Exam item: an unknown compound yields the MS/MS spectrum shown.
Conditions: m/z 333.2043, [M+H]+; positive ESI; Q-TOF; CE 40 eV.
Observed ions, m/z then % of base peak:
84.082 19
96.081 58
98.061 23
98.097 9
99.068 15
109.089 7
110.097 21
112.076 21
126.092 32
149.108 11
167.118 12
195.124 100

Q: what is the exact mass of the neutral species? 332.1961
What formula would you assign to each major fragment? 195.124 C9H15N4O+, 126.092 C7H12NO+, 112.076 C6H10NO+, 110.097 C7H12N+, 98.097 C6H12N+, 98.061 C5H8NO+, 96.081 C6H10N+, 84.082 C5H10N+
Identify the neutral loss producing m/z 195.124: C7H10N2O
What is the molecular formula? C16H24N6O2
Rings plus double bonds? 8
Annotated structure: OC1(Cn2ccnn2)CCCN(Cc2nc(C3CCCC3)no2)C1
